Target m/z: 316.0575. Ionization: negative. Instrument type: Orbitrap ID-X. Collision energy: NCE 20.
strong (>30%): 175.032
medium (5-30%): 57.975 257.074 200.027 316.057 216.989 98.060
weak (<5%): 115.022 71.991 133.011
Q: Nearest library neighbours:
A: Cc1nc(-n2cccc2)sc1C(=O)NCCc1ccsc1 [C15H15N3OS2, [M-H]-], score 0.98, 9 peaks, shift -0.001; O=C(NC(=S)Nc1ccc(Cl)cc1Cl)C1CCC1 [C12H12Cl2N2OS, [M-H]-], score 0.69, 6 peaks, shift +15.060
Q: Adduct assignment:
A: [M-H]-
Q: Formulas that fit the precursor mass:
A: C16H16NO2PS (+2.6 ppm), C15H9F6N (+2.7 ppm), C15H15N3OS2 (-2.8 ppm), C8H20N3O4PS2 (+4.7 ppm); 31 CHNOPSFCl formulas within 5 ppm
Q: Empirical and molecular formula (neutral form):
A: C15H15N3OS2
Q: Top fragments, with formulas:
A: 216.989 C10H5N2S2-; 175.032 C9H7N2S-; 57.975 CNS-
Q: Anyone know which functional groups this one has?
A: amide, benzene ring, thiazole
Q: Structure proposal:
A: C(=S)(NC(=O)C1CCC1)Nc1nc(-c2ccccc2)cs1
